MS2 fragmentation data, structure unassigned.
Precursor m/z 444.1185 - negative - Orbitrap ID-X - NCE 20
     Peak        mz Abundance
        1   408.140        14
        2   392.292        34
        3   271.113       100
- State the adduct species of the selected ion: [M+Cl]-
- Which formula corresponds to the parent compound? C24H21F2NO3
- What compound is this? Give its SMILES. O=C1C(CCC(O)c2ccc(F)cc2)C(c2ccc(O)cc2)N1c1ccc(F)cc1
- Compound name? Ezetimibe
